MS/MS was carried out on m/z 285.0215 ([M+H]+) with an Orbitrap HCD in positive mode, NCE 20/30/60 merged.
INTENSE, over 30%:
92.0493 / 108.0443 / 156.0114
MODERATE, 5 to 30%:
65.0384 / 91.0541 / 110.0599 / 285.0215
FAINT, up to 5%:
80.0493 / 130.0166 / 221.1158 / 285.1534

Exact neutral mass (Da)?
284.0135
Deduce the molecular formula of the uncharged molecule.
C10H9ClN4O2S
Class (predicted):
Benzene and substituted derivatives / Benzenesulfonamides
Does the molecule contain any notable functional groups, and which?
aniline nitrogen, sulfonamide, benzene ring, aryl chloride
SMILES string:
Nc1ccc(S(=O)(=O)Nc2ccc(Cl)nn2)cc1
What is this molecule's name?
Sulfachloropyridazine
